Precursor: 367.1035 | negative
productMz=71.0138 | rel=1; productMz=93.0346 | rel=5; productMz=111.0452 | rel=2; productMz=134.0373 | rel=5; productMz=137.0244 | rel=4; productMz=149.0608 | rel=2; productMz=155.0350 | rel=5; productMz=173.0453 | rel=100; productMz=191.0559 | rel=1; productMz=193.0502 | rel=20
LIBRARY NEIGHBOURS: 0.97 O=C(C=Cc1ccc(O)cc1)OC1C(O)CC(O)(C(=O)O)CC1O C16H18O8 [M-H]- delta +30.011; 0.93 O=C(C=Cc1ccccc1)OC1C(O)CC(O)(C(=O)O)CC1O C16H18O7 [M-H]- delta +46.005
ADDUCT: [M-H]-
NEUTRAL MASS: 368.1107
FORMULA: C17H20O9
RDBE: 8
NP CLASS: Shikimates and Phenylpropanoids > Phenylpropanoids (C6-C3) > Cinnamic acids and derivatives
GROUPS: carboxylic acid; ester; phenol; alcohol; methoxy; benzene ring
SMILES: C(=O)(C=Cc1ccc(O)c(OC)c1)OC1C(O)CC(O)(C(=O)O)CC1O
NAME: 4-Feruloylquinic acid
REPORTED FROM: Coffea canephora, Coffea arabica
INSTRUMENT: Orbitrap ID-X
COLLISION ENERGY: NCE 30%
